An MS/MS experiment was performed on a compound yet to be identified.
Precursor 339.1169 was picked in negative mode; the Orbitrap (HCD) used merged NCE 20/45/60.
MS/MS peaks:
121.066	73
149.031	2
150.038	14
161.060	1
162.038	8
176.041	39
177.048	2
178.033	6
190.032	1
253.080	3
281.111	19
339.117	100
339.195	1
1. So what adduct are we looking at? [M-H]-
2. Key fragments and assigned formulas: 281.111 C17H17N2S-; 176.041 C9H8N2S-; 121.066 C8H9O-
3. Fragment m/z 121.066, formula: C8H9O-
4. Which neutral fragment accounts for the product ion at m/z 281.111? C2H2O2
5. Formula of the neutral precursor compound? C19H20N2O2S
6. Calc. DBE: 11
7. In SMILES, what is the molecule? Cc1cc(C)cc(OCC(=O)Nc2sc3c(c2C#N)CCCC3)c1
